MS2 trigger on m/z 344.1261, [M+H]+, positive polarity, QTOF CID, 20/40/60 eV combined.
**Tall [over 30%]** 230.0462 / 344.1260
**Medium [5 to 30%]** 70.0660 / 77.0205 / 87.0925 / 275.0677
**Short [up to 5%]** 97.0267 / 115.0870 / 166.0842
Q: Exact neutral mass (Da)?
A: 343.1177
Q: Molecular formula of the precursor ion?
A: C12H21F3N3O3S+
Q: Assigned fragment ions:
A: 230.0462 C7H11F3NO2S+; 87.0925 C4H11N2+; 70.0660 C4H8N+
Q: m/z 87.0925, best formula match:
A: C4H11N2+
Q: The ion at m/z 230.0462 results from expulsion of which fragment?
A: C5H10N2O
Q: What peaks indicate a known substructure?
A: 70.0660 = pyrrolinium (proline/pyrrolidine immonium)
Q: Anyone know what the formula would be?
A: C12H20F3N3O3S
Q: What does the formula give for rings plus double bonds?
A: 3
Q: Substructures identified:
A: amide, secondary amine, sulfonamide, piperazine, pyrrolidine, trifluoromethyl
Q: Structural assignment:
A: O=C(C1CCCN1S(=O)(=O)CCC(F)(F)F)N1CCNCC1
Q: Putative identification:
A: 1-[1-(3,3,3-trifluoropropanesulfonyl)pyrrolidine-2-carbonyl]piperazine
